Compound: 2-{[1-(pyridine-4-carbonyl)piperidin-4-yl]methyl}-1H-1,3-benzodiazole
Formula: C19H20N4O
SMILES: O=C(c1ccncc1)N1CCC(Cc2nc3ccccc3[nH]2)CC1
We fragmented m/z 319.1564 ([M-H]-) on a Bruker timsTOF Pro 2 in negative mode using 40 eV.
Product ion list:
+++ (above 30% of base peak)	121.0408 [C6H5N2O-],130.0541 [C8H6N2-],185.1092 [C12H13N2-],197.1088 [C13H13N2-]
++ (5-30%)	170.0849 [C11H10N2-],195.0929 [C13H11N2-],319.1554 [C19H19N4O-]
+ (below 5%)	78.0353 [C5H4N-]
CCS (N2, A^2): 183.7
